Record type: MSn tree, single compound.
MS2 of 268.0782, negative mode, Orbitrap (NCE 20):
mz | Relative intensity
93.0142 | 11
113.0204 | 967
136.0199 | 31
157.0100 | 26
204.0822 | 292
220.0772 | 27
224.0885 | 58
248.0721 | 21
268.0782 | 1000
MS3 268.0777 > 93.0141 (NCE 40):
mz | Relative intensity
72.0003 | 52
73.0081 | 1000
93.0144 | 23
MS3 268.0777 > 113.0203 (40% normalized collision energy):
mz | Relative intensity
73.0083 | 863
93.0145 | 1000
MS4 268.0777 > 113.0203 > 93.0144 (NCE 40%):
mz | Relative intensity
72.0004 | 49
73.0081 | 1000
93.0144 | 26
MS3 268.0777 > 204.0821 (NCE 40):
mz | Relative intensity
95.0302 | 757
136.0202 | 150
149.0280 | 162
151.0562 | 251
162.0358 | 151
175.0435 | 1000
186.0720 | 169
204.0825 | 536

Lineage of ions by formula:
C13H12F2NO3- -(C7H10FNO3)-> C6H2F-
C13H12F2NO3- -(C7H9NO3)-> C6H3F2- -(FH)-> C6H2F-
C13H12F2NO3- -(CHFO2)-> C12H11FNO-
1. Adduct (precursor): [M-H]-
2. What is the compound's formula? C13H13F2NO3
3. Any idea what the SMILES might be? Fc1ccc(F)cc1C(=O)NC1(C(=O)O)CCCC1
